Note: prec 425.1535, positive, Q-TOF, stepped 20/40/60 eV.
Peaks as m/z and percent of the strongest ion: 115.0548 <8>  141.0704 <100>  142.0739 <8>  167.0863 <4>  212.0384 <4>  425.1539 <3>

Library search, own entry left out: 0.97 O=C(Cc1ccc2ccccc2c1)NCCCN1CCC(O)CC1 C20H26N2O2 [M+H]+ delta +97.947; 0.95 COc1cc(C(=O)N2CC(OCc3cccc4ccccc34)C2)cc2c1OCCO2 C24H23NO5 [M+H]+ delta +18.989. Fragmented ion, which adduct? [M+H]+. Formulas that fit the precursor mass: C23H24N2O4S (+1.3 ppm), C20H28ClF3O2S (+2.7 ppm), C23H25ClN4S (-6.2 ppm); 208 CHNOPSFCl formulas within 10 ppm. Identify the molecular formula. C23H24N2O4S. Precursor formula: C23H25N2O4S+. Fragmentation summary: 212.0384 C9H10NO3S+; 167.0863 C13H11+; 141.0704 C11H9+. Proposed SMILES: CCNS(=O)(=O)c1cccc(C(=O)N2CC(OCc3cccc4ccccc34)C2)c1.
